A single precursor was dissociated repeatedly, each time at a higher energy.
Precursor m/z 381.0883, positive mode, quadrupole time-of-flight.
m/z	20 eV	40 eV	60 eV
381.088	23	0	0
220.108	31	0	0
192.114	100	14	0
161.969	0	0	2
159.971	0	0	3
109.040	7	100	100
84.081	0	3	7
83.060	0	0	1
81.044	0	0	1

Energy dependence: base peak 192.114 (C10H14N3O+) at low CE -> 109.040 (C5H5N2O+) at high CE.
1. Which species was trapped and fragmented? [M+H]+
2. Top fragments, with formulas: 220.108 C11H14N3O2+, 192.114 C10H14N3O+, 109.040 C5H5N2O+
3. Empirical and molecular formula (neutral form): C17H18Cl2N4O2
4. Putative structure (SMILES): Cn1nccc1C(=O)N1CCCCC1C(=O)Nc1ccc(Cl)cc1Cl
